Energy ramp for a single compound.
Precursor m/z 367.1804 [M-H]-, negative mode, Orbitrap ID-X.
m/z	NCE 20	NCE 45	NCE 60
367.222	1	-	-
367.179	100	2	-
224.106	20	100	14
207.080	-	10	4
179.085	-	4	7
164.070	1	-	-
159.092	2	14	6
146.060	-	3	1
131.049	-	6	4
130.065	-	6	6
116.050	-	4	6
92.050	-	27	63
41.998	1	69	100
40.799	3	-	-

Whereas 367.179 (C25H23N2O-) is the most intense fragment under gentle conditions, 41.998 (CNO-) prevails under harsh ones.
Fragments: 224.106 C15H14NO-, 207.080 C15H11O-, 159.092 C10H11N2-, 41.998 CNO-
Formula: C25H24N2O
Class: Benzenoids > Benzene and substituted derivatives > Diphenylmethanes
Smiles: c1ccccc1C(CC(=O)NCCc1c[nH]c2ccccc12)c1ccccc1
